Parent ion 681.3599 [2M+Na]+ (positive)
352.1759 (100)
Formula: C17H23N5O2
Rdbe: 9
Instrument: Bruker timsTOF Pro 2
Collision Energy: 40 eV
Ccs: 250.0
